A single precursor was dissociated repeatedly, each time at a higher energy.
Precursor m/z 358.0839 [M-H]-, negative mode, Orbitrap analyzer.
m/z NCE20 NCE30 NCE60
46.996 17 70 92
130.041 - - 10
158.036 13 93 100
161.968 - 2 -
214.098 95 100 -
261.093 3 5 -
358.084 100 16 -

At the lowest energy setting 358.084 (C15H15F3N3O2S-) is the base peak; at the highest, 158.036 (C8H4N3O-) is.
Major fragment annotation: 214.098 C12H12N3O-; 158.036 C8H4N3O-; 46.996 CH3S-
Molecular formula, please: C15H16F3N3O2S
Compound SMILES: CSCC(C)(C)C(=O)Nc1ccc(-c2noc(C(F)(F)F)n2)cc1
